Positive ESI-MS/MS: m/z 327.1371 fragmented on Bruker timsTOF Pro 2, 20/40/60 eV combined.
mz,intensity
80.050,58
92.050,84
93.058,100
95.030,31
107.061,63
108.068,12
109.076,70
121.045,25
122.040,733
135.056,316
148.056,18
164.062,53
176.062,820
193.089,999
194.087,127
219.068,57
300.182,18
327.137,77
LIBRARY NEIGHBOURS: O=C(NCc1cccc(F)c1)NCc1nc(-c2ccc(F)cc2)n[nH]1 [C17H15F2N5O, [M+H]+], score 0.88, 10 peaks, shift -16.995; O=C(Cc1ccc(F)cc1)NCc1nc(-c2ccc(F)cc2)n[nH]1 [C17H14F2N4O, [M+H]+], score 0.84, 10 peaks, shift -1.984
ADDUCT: [M+H]+
CANDIDATE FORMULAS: C13H24FO6P (+1.1 ppm), C13H16F2N6O2 (-1.4 ppm), C16H15FN6O (+2.1 ppm), C12H20F2N2O6 (+2.7 ppm), C9H20FN6O4P (+9.4 ppm); 54 CHNOPSFCl formulas within 10 ppm
FORMULA: C16H15FN6O
FRAGMENTS: 193.089 C9H10FN4+, 176.062 C9H7FN3+, 135.056 C7H7N2O+
GROUPS: urea; benzene ring; pyridine; aryl fluoride
SMILES: O=C(NCc1ccncc1)NCc1nc(-c2ccc(F)cc2)n[nH]1
NAME: 3-{[3-(4-fluorophenyl)-1H-1,2,4-triazol-5-yl]methyl}-1-[(pyridin-4-yl)methyl]urea
